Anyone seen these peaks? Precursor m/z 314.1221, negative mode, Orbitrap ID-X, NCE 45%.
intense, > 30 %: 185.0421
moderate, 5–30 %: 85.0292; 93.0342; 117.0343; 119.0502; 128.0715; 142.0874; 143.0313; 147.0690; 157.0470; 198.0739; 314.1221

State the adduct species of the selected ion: [M-H]-
So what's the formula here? C15H19F2NO4
Give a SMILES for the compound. FC(F)Oc1ccc(C2CN(CCCC(=O)O)CCO2)cc1
